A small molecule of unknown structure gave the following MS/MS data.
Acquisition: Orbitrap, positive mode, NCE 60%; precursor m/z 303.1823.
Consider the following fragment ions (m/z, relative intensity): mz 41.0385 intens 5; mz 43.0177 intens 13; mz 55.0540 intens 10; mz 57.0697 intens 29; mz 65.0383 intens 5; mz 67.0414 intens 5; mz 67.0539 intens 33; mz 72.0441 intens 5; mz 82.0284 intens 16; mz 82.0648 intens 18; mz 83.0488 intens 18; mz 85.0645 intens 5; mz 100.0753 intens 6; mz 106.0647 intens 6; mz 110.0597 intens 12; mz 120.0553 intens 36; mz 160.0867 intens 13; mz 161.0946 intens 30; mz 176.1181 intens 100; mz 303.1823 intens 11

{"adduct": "[M+H]+", "neutral_mass": "302.1743", "fragments": "176.1181 C10H14N3+; 161.0946 C9H11N3+; 120.0553 C6H6N3+; 83.0488 C5H7O+; 82.0648 C5H8N+; 82.0284 C4H4NO+; 67.0539 C5H7+; 57.0697 C4H9+", "diagnostic_ions": "57.0697 = butyl cation", "formula": "C16H22N4O2", "rdbe": "8", "groups": "amide; imidazole", "smiles": "CC(C)(C)c1cn2nc(C(=O)NCC3CCCO3)ccc2n1", "name": "2-tert-butyl-N-[(oxolan-2-yl)methyl]imidazo[1,2-b]pyridazine-6-carboxamide"}
